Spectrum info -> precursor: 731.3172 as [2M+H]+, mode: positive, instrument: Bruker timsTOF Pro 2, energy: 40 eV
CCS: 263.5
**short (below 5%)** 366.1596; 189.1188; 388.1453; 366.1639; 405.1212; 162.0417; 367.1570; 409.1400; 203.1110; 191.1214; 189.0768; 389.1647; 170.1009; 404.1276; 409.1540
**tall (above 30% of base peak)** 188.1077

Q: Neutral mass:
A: 365.1540
Q: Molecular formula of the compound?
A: C21H20FN3O2
Q: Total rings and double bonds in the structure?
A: 13
Q: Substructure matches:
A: amide, lactam, benzene ring, indole, aryl fluoride
Q: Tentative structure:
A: CC(NC(=O)c1cc2cc(F)ccc2[nH]1)c1cccc(N2CCCC2=O)c1
Q: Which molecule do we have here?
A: 5-fluoro-N-{1-[3-(2-oxopyrrolidin-1-yl)phenyl]ethyl}-1H-indole-2-carboxamide
